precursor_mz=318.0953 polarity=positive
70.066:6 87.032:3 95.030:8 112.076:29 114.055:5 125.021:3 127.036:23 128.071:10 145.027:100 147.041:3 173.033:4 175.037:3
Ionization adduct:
[M+H]+
Mass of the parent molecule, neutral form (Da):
317.0875
From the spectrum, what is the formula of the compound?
C14H14F3NO4
Connectivity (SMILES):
O=C(O)C1CCN(C(=O)COc2cccc(C(F)(F)F)c2)C1
Which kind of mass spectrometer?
Bruker timsTOF Pro 2
Which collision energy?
60 eV
Collision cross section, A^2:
171.9
